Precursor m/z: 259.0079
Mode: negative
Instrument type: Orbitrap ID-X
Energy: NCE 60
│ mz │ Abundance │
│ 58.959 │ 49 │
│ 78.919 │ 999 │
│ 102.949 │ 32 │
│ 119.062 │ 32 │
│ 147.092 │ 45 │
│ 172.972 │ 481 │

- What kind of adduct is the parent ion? [M-H]-
- Elemental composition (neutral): C9H13BrN2O2
- Looking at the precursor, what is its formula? C9H12BrN2O2-
- Product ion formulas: 172.972 C5H6BrN2-, 147.092 C9H11N2-, 78.919 Br-
- Diagnostic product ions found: 78.919 = bromide
- Predicted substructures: carboxylic acid, pyrazole, aryl bromide
- Identify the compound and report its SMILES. Cc1nn(C(C)CC(=O)O)c(C)c1Br
- Library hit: 3-(4-Bromo-3,5-dimethyl-pyrazol-1-yl)-butyric acid
